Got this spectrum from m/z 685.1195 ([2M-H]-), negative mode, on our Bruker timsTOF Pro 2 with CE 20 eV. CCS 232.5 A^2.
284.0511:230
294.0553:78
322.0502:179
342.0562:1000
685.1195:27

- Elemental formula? C13H14FN3O5S
- Exercise: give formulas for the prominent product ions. 284.0511 C11H11FN3O3S-
- Total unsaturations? 8
- Structure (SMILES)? Cn1nccc1CNS(=O)(=O)c1ccc(OCC(=O)O)c(F)c1
